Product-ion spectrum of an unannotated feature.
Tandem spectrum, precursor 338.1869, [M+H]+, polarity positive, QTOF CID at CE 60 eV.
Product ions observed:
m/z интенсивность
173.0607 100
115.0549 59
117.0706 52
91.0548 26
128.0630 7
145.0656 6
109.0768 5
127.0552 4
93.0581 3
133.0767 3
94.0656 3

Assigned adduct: [M+H]+. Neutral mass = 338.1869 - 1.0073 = 337.1796 Da.
29 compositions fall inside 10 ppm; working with C20H23N3O2 (+1.8 ppm; RDBE 11).
My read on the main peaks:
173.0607 C11H9O2+, loss of C9H15N3
145.0656 C10H9O+, loss of C10H15N3O
133.0767 C8H9N2+, loss of C12H15NO2
128.0630 C10H8+, loss of C10H16N3O2
127.0552 C10H7+, loss of C10H17N3O2
117.0706 C9H9+, loss of C11H15N3O2
115.0549 C9H7+, loss of C11H17N3O2
109.0768 C6H9N2+, loss of C14H15NO2
93.0581 C6H7N+, loss of C14H17N2O2
Fragment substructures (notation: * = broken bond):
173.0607 *C(=O)c1oc2c(C)cccc2c1C
145.0656 *c1oc2c(C)cccc2c1C
133.0767 *CCC(*)c1c(C)n[nH]c1C
109.0768 *C(*)c1c(C)n[nH]c1C
Record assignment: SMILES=Cc1n[nH]c(C)c1C1CCCN1C(=O)c1oc2c(C)cccc2c1C; formula=C20H23N3O2
